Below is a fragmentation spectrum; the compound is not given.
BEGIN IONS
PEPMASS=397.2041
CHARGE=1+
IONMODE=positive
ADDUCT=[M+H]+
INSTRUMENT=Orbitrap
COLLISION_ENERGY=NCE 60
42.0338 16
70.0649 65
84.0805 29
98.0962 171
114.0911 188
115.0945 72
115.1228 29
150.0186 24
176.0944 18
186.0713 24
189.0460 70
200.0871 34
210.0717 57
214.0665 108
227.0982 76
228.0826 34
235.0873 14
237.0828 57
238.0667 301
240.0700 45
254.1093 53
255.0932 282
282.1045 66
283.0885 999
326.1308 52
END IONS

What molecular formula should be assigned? C22H25FN4O2
Structure, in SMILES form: C1CCCN1CCNC(=O)c1c(C)[nH]c(C=C2C(=O)Nc3ccc(F)cc32)c1C
Compound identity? Toceranib
